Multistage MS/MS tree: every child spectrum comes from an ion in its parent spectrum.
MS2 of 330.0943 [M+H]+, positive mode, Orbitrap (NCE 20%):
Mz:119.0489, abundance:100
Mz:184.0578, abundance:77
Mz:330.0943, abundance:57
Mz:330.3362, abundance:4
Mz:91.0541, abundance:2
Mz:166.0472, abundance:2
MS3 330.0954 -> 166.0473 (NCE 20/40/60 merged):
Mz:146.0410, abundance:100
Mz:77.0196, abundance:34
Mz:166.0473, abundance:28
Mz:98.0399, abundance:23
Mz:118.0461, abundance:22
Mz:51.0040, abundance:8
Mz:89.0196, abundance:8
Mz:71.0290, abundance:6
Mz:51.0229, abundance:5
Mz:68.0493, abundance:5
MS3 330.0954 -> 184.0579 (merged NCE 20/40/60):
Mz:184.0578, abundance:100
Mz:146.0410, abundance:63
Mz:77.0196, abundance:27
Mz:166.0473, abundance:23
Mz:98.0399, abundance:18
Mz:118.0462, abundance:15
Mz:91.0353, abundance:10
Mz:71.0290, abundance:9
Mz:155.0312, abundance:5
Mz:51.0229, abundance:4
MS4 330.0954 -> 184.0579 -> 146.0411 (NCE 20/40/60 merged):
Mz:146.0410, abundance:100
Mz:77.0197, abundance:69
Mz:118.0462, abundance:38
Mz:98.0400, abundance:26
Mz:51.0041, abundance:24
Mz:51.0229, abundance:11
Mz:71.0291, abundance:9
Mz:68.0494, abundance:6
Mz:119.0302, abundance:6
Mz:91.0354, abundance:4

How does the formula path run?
C15H15F3NO4+ -(C9H8O3)-> C6H7F3NO+
C15H15F3NO4+ -(C9H6O2)-> C6H9F3NO2+ -(FH3O)-> C6H6F2NO+
Determine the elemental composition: C15H14F3NO4. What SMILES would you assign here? O=C(C1COc2ccccc21)N1CCC(C(=O)O)(C(F)(F)F)C1.
